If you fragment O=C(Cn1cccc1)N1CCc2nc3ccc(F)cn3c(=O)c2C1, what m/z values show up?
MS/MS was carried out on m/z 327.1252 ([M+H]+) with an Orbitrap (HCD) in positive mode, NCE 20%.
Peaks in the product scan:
**Faint (0-5%)** 134.0711	248.0831
**Moderate (5-30%)** 82.0650	137.0708	203.0615	309.1146
**Intense (30-100%)** 191.0614	327.1250
